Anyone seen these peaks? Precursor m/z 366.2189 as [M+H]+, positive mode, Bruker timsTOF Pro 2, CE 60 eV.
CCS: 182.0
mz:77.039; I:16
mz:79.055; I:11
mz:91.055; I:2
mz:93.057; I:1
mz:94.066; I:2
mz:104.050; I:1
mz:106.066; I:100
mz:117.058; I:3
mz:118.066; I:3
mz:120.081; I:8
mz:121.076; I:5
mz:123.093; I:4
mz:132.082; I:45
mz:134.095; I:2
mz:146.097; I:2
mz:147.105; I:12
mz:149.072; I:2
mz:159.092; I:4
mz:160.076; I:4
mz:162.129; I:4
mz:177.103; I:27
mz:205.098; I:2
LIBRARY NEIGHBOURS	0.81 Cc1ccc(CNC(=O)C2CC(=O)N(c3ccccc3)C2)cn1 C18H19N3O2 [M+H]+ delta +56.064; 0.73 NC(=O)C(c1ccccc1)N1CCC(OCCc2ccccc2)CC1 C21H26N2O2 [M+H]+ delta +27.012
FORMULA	C22H27N3O2
FRAGMENTS	177.103 C10H13N2O+, 147.105 C10H13N+, 132.082 C9H10N+, 106.066 C7H8N+, 77.039 C6H5+
DIAGNOSTIC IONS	77.039 = phenyl
SMILES	CCC(C)c1ccccc1N1CC(C(=O)NCc2ccc(C)nc2)CC1=O
NAME	1-[2-(butan-2-yl)phenyl]-N-[(6-methylpyridin-3-yl)methyl]-5-oxopyrrolidine-3-carboxamide
